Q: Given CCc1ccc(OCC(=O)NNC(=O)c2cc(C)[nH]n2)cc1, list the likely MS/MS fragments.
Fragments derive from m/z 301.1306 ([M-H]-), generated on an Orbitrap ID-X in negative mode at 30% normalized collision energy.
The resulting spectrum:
INTENSE: 81.0452 121.0652 123.0557 139.0618 179.0565 301.1293. MODERATE: 82.0292 138.0540. FAINT: 41.9980 108.0561 125.0350 225.1136.
